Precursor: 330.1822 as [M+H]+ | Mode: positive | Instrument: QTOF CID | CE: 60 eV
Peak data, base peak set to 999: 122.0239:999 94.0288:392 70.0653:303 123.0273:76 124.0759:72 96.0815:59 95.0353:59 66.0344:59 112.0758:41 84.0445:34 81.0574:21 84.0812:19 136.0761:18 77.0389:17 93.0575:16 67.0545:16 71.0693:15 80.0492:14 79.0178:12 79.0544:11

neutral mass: 329.1739
precursor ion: C18H24N3O3+
fragments: 124.0759 C7H10NO+, 122.0239 C6H4NO2+, 96.0815 C6H10N+, 94.0288 C5H4NO+, 70.0653 C4H8N+
diagnostic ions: 70.0653 = pyrrolinium (proline/pyrrolidine immonium)
formula: C18H23N3O3
rdbe: 9
groups: amide; pyridine; pyrrolidine
name: 5-[2-(3-methyl-1,2-oxazol-5-yl)pyrrolidine-1-carbonyl]-2-(2-methylpropoxy)pyridine
smiles: Cc1cc(C2CCCN2C(=O)c2ccc(OCC(C)C)nc2)on1
